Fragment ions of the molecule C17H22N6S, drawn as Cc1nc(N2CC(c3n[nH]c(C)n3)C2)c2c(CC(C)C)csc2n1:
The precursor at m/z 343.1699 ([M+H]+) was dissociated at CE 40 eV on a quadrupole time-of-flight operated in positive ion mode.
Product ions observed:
[343.171, 8] [234.107, 100] [222.107, 4] [205.076, 5] [204.059, 8] [192.059, 4] [190.044, 11] [178.067, 4] [176.053, 3] [164.042, 6] [122.072, 6] [110.072, 7]
CCS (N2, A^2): 186.2
